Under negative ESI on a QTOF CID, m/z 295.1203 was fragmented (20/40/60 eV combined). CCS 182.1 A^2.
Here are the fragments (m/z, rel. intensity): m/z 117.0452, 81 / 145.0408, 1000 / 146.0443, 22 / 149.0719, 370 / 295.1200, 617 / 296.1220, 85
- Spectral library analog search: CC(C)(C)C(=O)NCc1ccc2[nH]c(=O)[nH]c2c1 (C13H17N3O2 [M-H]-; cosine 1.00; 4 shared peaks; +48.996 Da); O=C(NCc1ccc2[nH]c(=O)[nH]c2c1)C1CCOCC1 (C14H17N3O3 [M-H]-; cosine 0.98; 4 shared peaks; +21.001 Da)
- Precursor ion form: [M-H]-
- Formulas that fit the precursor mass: C16H16N4O2 (+0.8 ppm), C13H25FO2S2 (-1.4 ppm), C11H17ClN8 (+3.7 ppm), C13H22F2O3S (+6.1 ppm); 30 CHNOPSFCl formulas within 10 ppm
- What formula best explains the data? C16H16N4O2
- Can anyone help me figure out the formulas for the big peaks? 149.0719 C8H9N2O-, 145.0408 C8H5N2O-, 117.0452 C7H5N2-
- What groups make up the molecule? amide; benzene ring; pyridine; imidazole
- Translate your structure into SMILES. O=C(CCc1ccncc1)NCc1ccc2[nH]c(=O)[nH]c2c1
- Annotated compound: N-[(2-oxo-2,3-dihydro-1H-1,3-benzodiazol-5-yl)methyl]-3-(pyridin-4-yl)propanamide
